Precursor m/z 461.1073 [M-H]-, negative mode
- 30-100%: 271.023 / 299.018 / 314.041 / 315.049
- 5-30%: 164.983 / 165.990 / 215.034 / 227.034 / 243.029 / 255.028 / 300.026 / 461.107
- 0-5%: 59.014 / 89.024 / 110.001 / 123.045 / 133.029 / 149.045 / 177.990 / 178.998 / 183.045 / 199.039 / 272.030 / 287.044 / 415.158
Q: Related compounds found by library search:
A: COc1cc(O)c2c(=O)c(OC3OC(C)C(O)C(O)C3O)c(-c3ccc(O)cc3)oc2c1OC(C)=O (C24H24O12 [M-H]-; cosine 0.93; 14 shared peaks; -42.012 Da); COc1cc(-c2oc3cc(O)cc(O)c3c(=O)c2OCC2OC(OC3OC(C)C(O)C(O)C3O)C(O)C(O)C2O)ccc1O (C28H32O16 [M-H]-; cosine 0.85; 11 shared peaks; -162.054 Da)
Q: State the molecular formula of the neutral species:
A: C22H22O11
Q: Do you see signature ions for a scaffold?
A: 59.014 = acetate or sugar cross-ring ion
Q: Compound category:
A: Flavonoid glycosides
Q: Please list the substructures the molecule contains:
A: phenol; alcohol; methoxy; glycoside; benzene ring
Q: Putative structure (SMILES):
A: COc1cc(O)c2c(=O)c(OC3OC(C)C(O)C(O)C3O)c(-c3ccc(O)cc3)oc2c1O
Q: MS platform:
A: Orbitrap ID-X
Q: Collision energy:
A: NCE 20/30/60 merged
